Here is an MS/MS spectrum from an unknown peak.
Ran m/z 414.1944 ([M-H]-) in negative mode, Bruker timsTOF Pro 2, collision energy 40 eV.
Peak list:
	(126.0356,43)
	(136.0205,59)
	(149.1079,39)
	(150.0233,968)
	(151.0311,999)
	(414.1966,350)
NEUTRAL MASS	415.2020
PRECURSOR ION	C21H25FN5O3-
FRAGMENTS	151.0311 C7H4FN2O-; 149.1079 C9H13N2-; 136.0205 C7H3FNO-
FORMULA	C21H26FN5O3
RDBE	11
GROUPS	lactam; methoxy; benzene ring; pyrazole; aryl fluoride
SMILES	COCCN1C(=O)CC(CNc2nc3cc(F)ccc3o2)C1c1cnn(C(C)C)c1
